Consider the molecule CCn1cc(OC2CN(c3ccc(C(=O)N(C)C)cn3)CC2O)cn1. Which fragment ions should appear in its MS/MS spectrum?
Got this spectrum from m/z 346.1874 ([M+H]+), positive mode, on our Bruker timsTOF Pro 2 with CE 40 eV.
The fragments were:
135.056|3.8 = C7H7N2O+, 173.072|39.5 = C10H9N2O+, 175.087|2.3 = C10H11N2O+, 178.098|22.3 = C9H12N3O+, 189.066|3.3 = C10H9N2O2+, 190.098|2.7 = C10H12N3O+, 206.130|2.3 = C11H16N3O+, 216.114|12.5 = C12H14N3O+, 218.130|100.0 = C12H16N3O+, 283.120|2.3 = C15H15N4O2+, 301.131|20.6 = C15H17N4O3+
